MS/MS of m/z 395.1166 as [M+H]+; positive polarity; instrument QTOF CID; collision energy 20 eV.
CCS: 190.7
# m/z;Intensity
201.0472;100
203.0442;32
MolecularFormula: C22H19ClN2O3
Any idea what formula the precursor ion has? C22H20ClN2O3+
Peak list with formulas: 201.0472 C13H10Cl+
Elucidated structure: NC(=O)c1ccc(OCC(=O)NC(c2ccccc2)c2ccc(Cl)cc2)cc1
